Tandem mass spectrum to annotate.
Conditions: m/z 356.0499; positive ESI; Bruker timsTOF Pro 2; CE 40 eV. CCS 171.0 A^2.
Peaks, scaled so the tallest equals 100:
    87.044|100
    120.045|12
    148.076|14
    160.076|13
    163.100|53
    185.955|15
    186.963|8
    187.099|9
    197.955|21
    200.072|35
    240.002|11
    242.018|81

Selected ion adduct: [M+H]+. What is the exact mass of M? 355.0419. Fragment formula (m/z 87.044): C4H7O2+. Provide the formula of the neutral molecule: C15H18BrNO4. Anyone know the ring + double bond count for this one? 7. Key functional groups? amide, benzene ring, aryl bromide. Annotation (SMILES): CC1(C)CN(C(=O)C2COCCO2)c2ccc(Br)cc2O1.
